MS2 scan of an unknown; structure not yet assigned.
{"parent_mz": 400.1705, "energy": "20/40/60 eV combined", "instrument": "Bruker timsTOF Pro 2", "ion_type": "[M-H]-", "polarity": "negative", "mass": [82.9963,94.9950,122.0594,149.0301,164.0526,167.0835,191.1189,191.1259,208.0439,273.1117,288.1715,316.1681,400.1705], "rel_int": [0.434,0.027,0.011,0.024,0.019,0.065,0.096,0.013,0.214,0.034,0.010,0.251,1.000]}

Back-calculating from [M-H]-, 400.1705 + 1.0073 yields a neutral mass of 401.1778 Da.
Accurate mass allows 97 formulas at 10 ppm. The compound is C21H27N3O3S (+1.2 ppm, 10 rings plus double bonds).
Proposed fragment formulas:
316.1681 C17H22N3O3-, loss of C4H4S
273.1117 C14H15N3O3-, loss of C7H11S
208.0439 C10H10NO2S-, loss of C11H16N2O
191.1189 C11H15N2O-, loss of C10H11NO2S
167.0835 C8H11N2O2-, loss of C13H15NOS
82.9963 C4H3S-, loss of C17H23N3O3
Everything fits COc1cccc(N2CCN(C(=O)C(NC(=O)c3cccs3)C(C)C)CC2)c1, a C21H27N3O3S molecule.
